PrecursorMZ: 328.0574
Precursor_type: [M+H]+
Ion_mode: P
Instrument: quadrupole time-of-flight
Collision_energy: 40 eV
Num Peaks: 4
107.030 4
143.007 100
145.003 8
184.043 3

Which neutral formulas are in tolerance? C15H15ClFNO2S (+1.6 ppm), C8H17F3NO5PS (-4.9 ppm), C9H10FN9S2 (+5.1 ppm), C15H10ClN5O2 (-6.7 ppm), C7H12Cl2FN9O (-7.5 ppm); 88 CHNOPSFCl formulas within 10 ppm
Which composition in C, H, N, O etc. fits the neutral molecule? C15H15ClFNO2S
What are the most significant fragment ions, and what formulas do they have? 184.043 C8H10NO2S+; 143.007 C7H5ClF+; 107.030 C7H4F+
Structure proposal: Cc1ccc(NCc2ccc(Cl)c(F)c2)cc1S(C)(=O)=O
